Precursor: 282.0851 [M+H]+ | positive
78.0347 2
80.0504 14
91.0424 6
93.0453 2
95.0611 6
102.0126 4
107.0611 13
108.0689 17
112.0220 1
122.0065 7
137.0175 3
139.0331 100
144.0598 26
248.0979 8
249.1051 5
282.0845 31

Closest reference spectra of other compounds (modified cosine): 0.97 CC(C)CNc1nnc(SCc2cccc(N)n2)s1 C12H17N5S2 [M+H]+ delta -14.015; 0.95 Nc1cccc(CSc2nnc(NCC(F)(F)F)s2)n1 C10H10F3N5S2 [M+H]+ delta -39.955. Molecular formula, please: C11H15N5S2. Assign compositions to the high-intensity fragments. 144.0598 C5H10N3S+, 139.0331 C6H7N2S+, 108.0689 C6H8N2+. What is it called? 6-({[5-(propylamino)-1,3,4-thiadiazol-2-yl]sulfanyl}methyl)pyridin-2-amine. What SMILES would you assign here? CCCNc1nnc(SCc2cccc(N)n2)s1. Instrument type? Bruker timsTOF Pro 2. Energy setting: stepped 20/40/60 eV. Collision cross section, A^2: 163.9.
